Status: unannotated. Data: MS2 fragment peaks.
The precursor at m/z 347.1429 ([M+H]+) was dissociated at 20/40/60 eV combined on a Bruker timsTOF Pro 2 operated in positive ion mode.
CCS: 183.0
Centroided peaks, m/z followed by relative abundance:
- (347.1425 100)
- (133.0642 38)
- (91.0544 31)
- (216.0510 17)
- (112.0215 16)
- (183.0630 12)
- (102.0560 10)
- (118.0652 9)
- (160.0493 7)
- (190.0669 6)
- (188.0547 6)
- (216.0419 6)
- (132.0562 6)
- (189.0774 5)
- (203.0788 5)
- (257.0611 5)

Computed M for [M+H]+: 347.1429 - 1.0073 = 346.1356
Mass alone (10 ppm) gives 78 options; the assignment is C18H22N2O3S, error +1.5 ppm, RDBE 9.
Identify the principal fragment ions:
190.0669 C11H12NS+, loss of C7H11NO3
112.0215 C5H6NS+, loss of C13H17NO3
102.0560 C4H8NO2+, loss of C14H15NOS
91.0544 C7H7+, loss of C11H16N2O3S; benzyl/tropylium
Substructure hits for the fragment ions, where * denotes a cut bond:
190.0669 *c1sc(Cc2ccccc2)nc1C
112.0215 *Cc1nc(C)c(*)s1
102.0560 *N(*)CC(C)C(=O)O
91.0544 *Cc1ccccc1
Hit: 3-[1-(2-benzyl-4-methyl-1,3-thiazol-5-yl)-N-ethylformamido]-2-methylpropanoic acid, C18H22N2O3S, CCN(CC(C)C(=O)O)C(=O)c1sc(Cc2ccccc2)nc1C
